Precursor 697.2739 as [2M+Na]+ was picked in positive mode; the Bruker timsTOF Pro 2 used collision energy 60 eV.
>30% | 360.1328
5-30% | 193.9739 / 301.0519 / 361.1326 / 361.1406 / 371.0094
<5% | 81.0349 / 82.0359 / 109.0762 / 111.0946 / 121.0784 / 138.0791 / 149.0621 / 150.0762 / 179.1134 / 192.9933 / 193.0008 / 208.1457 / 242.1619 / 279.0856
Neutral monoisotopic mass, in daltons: 337.1426. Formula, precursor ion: C38H38N6NaO6+. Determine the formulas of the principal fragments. 149.0621 C9H9O2+. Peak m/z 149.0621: C9H9O2+. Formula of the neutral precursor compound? C19H19N3O3. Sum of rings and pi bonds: 12. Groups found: amide; benzene ring. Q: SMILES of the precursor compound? CCN(C)C(=O)c1cccc(OCc2nnc(-c3ccccc3)o2)c1. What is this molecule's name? N-ethyl-N-methyl-3-[(5-phenyl-1,3,4-oxadiazol-2-yl)methoxy]benzamide.
